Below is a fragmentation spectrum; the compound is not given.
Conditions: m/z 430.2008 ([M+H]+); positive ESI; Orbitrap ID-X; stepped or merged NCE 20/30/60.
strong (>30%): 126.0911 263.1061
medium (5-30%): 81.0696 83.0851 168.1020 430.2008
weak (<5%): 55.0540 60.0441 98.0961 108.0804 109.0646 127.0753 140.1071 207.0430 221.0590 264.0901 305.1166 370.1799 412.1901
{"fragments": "263.1061 C13H16ClN4+; 168.1020 C9H14NO2+; 126.0911 C7H12NO+; 83.0851 C6H11+; 81.0696 C6H9+", "formula": "C22H28ClN5O2", "rdbe": "11", "smiles": "C1CCC(C(=O)Nc2cc(-c3cnn4c3CC(C)(C)C4)c(Cl)cn2)CC1NC(C)=O"}
